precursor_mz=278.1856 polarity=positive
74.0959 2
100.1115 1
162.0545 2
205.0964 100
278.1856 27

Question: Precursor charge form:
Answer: [M+H]+
Question: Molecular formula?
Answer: C15H23N3O2
Question: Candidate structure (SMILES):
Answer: CCN(CC)CCNC(=O)c1ccc(NC(C)=O)cc1
Question: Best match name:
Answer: N-Acetylprocainamide
Question: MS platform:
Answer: Orbitrap ID-X
Question: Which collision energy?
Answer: NCE 20%
